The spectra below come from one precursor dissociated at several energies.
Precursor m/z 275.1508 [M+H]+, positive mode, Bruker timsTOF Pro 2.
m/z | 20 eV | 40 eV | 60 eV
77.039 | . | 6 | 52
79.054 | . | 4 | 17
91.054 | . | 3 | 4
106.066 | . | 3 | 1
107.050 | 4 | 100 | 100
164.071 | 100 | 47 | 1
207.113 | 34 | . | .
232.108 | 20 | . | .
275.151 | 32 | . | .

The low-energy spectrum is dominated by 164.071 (C9H10NO2+), the high-energy spectrum by 107.050 (C7H7O+).
Q: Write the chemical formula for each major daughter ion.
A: 207.113 C11H15N2O2+, 164.071 C9H10NO2+, 107.050 C7H7O+, 79.054 C6H7+, 77.039 C6H5+
Q: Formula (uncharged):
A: C14H18N4O2
Q: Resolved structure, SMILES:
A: NC(=O)COc1cccc(CNCCn2cccn2)c1
Q: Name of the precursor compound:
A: 2-[3-({[2-(1H-pyrazol-1-yl)ethyl]amino}methyl)phenoxy]acetamide
